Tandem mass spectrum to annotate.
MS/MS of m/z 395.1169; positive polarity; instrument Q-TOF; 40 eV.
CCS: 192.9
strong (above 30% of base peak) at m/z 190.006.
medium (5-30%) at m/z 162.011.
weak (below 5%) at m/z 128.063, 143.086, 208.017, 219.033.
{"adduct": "[M+H]+", "fragments": "190.006 C10H5ClNO+, 162.011 C9H5ClN+", "formula": "C22H19ClN2O3", "rdbe": "14", "groups": "carboxylic acid, amide, benzene ring, pyridine, piperidine, aryl chloride", "smiles": "c12cccnc1c(C(=O)N1CCC(C(=O)O)(c3ccccc3)CC1)cc(Cl)c2", "name": "1-(6-chloroquinoline-8-carbonyl)-4-phenylpiperidine-4-carboxylic acid"}
